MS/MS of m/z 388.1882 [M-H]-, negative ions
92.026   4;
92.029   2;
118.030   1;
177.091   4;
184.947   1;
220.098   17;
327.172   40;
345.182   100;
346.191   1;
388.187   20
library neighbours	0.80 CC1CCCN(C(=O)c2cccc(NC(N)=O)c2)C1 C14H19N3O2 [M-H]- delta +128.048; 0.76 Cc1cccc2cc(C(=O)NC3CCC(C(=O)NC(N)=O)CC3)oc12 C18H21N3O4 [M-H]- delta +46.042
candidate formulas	C20H27N3O5 (+1.0 ppm), C14H33Cl2N5O3 (-1.5 ppm), C10H28FN9O4S (-3.7 ppm), C14H29F2N3O7 (-4.8 ppm), C24H27N3S (+7.5 ppm); 74 CHNOPSFCl formulas within 10 ppm
formula	C20H27N3O5
fragments	345.182 C19H25N2O4-, 327.172 C19H23N2O3-, 220.098 C12H14NO3-
smiles	NC(=O)NC(=O)C1CCC(NC(=O)c2cccc(OCC3CCCO3)c2)CC1
instrument	Bruker timsTOF Pro 2
collision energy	stepped 20/40/60 eV
ccs	194.1
